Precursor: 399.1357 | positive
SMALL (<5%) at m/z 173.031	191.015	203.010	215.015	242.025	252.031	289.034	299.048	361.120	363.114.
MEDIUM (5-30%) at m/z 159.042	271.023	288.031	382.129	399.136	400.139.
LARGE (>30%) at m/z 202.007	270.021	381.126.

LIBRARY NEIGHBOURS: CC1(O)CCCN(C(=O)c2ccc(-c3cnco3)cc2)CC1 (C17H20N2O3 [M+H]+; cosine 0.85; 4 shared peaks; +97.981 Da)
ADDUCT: [M+H]+
FORMULA: C19H21F3N2O2S
GROUPS: amide, alcohol, benzene ring, pyrrolidine, thiazole, trifluoromethyl
NAME: 2-[1-(2-{[3-(trifluoromethyl)phenyl]methyl}-1,3-thiazole-4-carbonyl)pyrrolidin-3-yl]propan-2-ol
SMILES: CC(C)(O)C1CCN(C(=O)c2csc(Cc3cccc(C(F)(F)F)c3)n2)C1
INSTRUMENT: Bruker timsTOF Pro 2
COLLISION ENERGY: 20/40/60 eV combined
CCS: 195.4
